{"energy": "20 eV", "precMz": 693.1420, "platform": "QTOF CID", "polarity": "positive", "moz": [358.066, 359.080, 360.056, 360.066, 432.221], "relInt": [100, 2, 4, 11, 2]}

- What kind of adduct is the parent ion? [2M+Na]+
- Formula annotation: C15H17N3O2S2
